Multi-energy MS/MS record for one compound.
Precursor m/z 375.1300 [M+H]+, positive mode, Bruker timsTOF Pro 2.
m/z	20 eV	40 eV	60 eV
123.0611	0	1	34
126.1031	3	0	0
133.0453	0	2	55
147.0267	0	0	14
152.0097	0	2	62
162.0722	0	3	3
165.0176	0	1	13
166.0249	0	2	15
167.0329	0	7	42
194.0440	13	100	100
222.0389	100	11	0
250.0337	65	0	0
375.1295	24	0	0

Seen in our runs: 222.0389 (C11H9FNOS+) tops the low-energy scan, 194.0440 (C10H9FNS+) tops the high-energy scan.
Question: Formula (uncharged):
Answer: C18H19FN4O2S
Question: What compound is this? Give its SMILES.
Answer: c1c(NC(=O)Cn2c(-c3ccc(F)cc3)c(C)sc2=O)c(CC)nn1C
